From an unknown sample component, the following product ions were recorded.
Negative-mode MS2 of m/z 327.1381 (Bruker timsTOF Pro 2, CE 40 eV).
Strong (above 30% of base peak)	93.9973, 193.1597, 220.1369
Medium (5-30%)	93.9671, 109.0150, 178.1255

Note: [M-H]- assumed; M = 327.1381 + 1.0073 = 328.1454 Da.
Mass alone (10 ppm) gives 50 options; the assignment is C15H24N2O4S, error -0.9 ppm, RDBE 5.
Which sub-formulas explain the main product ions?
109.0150 C5H3NO2-, loss of C10H20NO2S
93.9973 CH4NO2S-, loss of C14H19NO2
Q: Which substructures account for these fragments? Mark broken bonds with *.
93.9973 *NS(C)(=O)=O
ID: CC1CCCC(C)N(C(=O)c2ccc(CNS(C)(=O)=O)o2)C1  FORMULA: C15H24N2O4S
